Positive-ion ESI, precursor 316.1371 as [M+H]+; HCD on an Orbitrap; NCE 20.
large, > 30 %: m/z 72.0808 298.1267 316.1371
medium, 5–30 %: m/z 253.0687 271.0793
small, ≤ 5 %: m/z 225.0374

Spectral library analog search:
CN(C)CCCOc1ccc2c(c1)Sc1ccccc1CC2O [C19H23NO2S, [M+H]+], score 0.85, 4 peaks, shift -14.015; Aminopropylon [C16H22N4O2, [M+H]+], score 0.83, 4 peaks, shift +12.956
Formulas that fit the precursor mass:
C16H15F2N5 (+0.9 ppm), C18H21NO2S (+1.7 ppm), C10H17N7O5 (+2.2 ppm); 17 CHNOPSFCl formulas within 5 ppm
Predicted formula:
C18H21NO2S
Formula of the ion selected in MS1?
C18H22NO2S+
Key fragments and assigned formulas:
298.1267 C18H20NOS+; 253.0687 C16H13OS+; 72.0808 C4H10N+
From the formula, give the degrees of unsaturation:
9
Deduced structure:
CN(C)CCOc1cccc2c1Sc1ccccc1CC2O
